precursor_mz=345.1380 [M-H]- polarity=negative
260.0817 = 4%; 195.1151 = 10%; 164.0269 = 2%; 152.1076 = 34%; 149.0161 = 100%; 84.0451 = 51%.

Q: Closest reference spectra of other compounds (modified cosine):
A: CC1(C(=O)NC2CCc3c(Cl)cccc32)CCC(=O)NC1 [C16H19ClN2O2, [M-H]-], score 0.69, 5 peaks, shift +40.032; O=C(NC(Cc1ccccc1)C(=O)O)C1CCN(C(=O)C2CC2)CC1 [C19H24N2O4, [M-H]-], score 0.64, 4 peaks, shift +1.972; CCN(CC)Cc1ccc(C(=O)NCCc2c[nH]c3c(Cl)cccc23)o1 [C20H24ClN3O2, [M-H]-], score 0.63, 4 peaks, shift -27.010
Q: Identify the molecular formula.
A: C19H23ClN2O2
Q: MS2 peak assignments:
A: 152.1076 C9H14NO-; 149.0161 C9H6Cl-; 84.0451 C4H6NO-
Q: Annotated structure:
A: O=C(NC1CCc2cc(Cl)ccc21)C1CCN(C(=O)C2CC2)CC1
Q: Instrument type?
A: Bruker timsTOF Pro 2
Q: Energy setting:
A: 40 eV
Q: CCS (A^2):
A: 190.0
